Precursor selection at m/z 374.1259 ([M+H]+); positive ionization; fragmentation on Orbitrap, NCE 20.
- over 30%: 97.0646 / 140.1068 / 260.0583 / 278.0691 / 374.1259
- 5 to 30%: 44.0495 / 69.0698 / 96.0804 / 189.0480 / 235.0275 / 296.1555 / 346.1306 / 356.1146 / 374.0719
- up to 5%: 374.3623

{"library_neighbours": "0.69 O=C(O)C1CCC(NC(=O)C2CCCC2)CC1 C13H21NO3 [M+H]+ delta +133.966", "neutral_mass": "373.1193", "candidate_formulas": "C19H20ClN3O3 (-1.9 ppm), C9H21Cl2F4N7 (+3.9 ppm), C15H21FN3O5P (-4.5 ppm), C12H19N7O5S (+4.8 ppm); 53 CHNOPSFCl formulas within 5 ppm", "formula": "C19H20ClN3O3", "smiles": "O=C(c1ccnc(-c2ccc(Cl)cc2)n1)N1CCOC2(CCOCC2)C1"}
